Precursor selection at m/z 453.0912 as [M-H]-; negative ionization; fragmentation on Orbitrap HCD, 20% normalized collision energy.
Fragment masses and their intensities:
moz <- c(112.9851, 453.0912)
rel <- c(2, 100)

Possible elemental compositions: C23H22ClF3O2S (+0.8 ppm), C18H22N4O6S2 (+0.9 ppm), C21H18F4N2O3S (+2.3 ppm), C26H15FN2O5 (+4.4 ppm); 185 CHNOPSFCl formulas within 5 ppm
Which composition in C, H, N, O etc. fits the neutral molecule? C18H22N4O6S2
Best-matching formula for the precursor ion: C18H21N4O6S2-
Which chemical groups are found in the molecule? amide; aniline nitrogen; sulfonamide; benzene ring; morpholine
Which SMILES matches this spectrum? Cn1cc(S(=O)(=O)N2CCOCC2)cc1C(=O)NS(=O)(=O)N1CCc2ccccc21
